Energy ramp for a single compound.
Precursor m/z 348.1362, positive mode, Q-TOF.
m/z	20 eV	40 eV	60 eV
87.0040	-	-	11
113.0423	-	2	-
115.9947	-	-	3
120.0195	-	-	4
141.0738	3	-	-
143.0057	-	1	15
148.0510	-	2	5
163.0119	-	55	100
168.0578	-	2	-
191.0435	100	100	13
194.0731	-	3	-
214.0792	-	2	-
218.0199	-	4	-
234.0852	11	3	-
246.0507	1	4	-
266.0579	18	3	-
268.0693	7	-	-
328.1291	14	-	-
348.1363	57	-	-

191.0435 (C7H6F3N2O+) dominates at low energy and 163.0119 (C5H2F3N2O+) at high energy.
1. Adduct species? [M+H]+
2. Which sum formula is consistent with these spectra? C15H20F3N3OS
3. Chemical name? 4-[1-ethyl-3-(trifluoromethyl)-1H-pyrazole-4-carbonyl]-octahydro-2H-1,4-benzothiazine
4. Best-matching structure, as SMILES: S1CCN(C(=O)c2cn(CC)nc2C(F)(F)F)C2CCCCC12
